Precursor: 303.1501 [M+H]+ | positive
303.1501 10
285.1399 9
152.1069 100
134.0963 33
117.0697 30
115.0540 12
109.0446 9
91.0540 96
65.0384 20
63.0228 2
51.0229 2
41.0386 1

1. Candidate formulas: C17H19FN2O2 (-0.8 ppm), C10H19FN8S (-3.0 ppm), C12H19F5N2O (+3.5 ppm), C10H16F2N8O (+4.3 ppm), C14H20F2N2O3 (-4.6 ppm); 16 CHNOPSFCl formulas within 5 ppm
2. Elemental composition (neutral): C17H19FN2O2
3. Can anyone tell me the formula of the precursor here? C17H20FN2O2+
4. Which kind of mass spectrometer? Orbitrap ID-X, MSn scans merged into one pseudo-MS2
5. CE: merged NCE 15/20/40/60
